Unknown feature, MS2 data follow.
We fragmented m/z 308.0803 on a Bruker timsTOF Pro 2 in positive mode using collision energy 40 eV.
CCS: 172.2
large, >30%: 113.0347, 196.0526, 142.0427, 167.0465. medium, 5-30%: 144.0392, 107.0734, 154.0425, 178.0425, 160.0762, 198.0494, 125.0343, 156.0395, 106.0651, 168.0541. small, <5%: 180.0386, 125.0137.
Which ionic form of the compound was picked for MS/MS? [M+H]+. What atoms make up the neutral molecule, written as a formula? C14H14ClN3O3. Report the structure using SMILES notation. c1(NC(=O)CCn2[nH]c(=O)ccc2=O)ccc(C)c(Cl)c1.
